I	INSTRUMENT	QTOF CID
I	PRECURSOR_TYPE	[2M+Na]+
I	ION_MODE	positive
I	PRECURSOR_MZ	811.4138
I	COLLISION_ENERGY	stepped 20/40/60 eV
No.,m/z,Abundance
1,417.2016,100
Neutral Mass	394.2117
Formula	C21H26N6O2
Precursor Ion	C42H52N12NaO4+
